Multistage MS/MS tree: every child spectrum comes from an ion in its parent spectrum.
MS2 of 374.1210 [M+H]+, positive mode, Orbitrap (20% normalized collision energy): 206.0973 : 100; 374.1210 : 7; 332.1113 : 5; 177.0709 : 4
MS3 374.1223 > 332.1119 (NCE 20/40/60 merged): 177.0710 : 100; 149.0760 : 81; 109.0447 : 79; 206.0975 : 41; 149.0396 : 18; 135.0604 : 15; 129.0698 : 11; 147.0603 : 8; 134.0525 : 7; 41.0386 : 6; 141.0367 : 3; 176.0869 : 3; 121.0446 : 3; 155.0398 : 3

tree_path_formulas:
C20H21FNO3S+ -(C2H2O)-> C18H19FNO2S+
FORMULA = C20H20FNO3S
NAME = Prasugrel
SMILES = CC(=O)Oc1cc2c(s1)CCN(C(C(=O)C1CC1)c1ccccc1F)C2
